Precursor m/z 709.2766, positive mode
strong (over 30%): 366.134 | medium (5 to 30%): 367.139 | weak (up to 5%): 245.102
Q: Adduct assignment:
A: [2M+Na]+
Q: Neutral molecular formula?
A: C17H18FN5O2
Q: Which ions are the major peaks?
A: 366.134 C17H18FN5NaO2+
Q: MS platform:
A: Bruker timsTOF Pro 2
Q: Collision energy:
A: 60 eV
Q: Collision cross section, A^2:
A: 267.4
